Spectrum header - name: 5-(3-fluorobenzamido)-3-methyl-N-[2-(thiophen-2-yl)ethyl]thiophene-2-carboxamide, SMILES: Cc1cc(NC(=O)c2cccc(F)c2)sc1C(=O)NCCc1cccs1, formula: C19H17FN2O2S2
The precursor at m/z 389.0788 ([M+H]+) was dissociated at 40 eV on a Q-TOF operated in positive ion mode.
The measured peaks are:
95.029   10 "C6H4F+"; 111.026   22 "C6H7S+"; 123.024   100 "C7H4FO+"; 141.001   2; 262.034   40 "C13H9FNO2S+"
